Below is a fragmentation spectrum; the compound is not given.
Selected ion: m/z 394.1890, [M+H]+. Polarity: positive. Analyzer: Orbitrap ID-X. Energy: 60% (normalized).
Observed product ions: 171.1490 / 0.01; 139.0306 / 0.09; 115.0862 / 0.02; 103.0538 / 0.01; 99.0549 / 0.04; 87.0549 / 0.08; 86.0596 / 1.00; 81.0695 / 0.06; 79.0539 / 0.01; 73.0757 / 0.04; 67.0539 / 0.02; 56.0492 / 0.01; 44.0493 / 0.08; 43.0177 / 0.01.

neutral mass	393.1819
precursor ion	C20H29ClN3O3+
fragments	139.0306 C8H8Cl+; 99.0549 C4H7N2O+; 87.0549 C3H7N2O+; 86.0596 C4H8NO+; 81.0695 C6H9+; 73.0757 C3H9N2+; 44.0493 C2H6N+
formula	C20H28ClN3O3
rdbe	8
groups	amide, urea, benzene ring, aryl chloride
smiles	c1cc(Cl)ccc1CCNC(=O)N1CCN(C(C)=O)C2(CCOCC2)CC1
